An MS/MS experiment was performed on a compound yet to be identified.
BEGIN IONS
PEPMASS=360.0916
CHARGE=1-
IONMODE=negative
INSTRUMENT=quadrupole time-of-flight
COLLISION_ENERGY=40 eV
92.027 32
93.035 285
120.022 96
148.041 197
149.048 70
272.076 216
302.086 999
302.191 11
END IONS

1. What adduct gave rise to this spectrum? [M-H]-
2. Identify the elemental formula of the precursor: C18H18NO5S-
3. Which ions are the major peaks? 302.086 C16H16NO3S-, 272.076 C15H14NO2S-, 93.035 C6H5O-
4. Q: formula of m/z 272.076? C15H14NO2S-
5. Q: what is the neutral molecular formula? C18H19NO5S
6. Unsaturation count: 10
7. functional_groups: carboxylic acid; amide; benzene ring; thiophene
8. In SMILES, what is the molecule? c12sccc1C(C)(CNC(=O)c1ccc(OCC(=O)O)cc1)OCC2
